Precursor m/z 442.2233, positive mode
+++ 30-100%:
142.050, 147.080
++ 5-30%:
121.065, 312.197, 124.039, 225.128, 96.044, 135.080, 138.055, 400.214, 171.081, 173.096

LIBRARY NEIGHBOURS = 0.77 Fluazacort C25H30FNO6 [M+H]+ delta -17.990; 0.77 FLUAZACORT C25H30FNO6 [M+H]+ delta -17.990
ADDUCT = [M+H]+
NEUTRAL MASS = 441.2151
FORMULA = C25H31NO6
INSTRUMENT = Orbitrap ID-X
COLLISION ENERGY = NCE 45%
